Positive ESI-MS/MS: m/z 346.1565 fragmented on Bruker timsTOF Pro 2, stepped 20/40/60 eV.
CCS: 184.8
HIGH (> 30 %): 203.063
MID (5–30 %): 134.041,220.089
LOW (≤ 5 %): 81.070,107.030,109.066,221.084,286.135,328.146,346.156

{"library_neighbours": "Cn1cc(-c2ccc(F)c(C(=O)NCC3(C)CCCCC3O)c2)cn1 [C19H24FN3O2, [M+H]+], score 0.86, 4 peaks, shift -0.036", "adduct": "[M+H]+", "formula": "C18H20FN3O3", "fragments": "286.135 C16H17FN3O+, 220.089 C11H11FN3O+, 203.063 C11H8FN2O+", "smiles": "Cn1nc(C(=O)NC2(CC(=O)O)CCCC2)cc1-c1ccc(F)cc1"}
